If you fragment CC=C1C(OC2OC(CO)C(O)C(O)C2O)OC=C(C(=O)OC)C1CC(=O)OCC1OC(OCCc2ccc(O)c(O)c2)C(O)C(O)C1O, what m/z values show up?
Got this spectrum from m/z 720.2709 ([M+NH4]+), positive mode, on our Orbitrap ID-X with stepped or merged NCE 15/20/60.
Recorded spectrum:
strong (>30%): 95.0490 [C6H7O+] 151.0389 [C8H7O3+] 165.0544 [C9H9O3+] 225.0754 [C11H13O5+] 369.1172 [C17H21O9+]
medium (5-30%): 123.0439 [C7H7O2+] 387.1281 [C17H23O10+] 505.1690 [C25H29O11+]
